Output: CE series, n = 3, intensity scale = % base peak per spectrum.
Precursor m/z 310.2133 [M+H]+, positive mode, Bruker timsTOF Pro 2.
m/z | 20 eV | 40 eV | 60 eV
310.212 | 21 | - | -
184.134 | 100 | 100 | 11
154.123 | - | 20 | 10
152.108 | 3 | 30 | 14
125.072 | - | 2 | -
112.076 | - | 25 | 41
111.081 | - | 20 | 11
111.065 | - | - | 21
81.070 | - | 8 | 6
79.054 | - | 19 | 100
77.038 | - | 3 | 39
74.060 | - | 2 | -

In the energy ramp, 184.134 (C10H18NO2+) starts as the base peak and 79.054 (C6H7+) ends as it.
1. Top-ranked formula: C16H27N3O3
2. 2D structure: COC1CCC2OCCN(Cc3nc(CC(C)C)no3)C2C1
